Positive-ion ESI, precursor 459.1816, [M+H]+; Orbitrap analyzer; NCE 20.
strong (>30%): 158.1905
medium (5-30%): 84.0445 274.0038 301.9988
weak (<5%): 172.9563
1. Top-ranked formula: C22H32Cl2N2O4
2. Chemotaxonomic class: Amino acids, peptides, and analogues
3. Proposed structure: CCCCCN(CCCCC)C(=O)C(CCC(=O)O)NC(=O)c1ccc(Cl)c(Cl)c1
4. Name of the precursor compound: Lorglumide
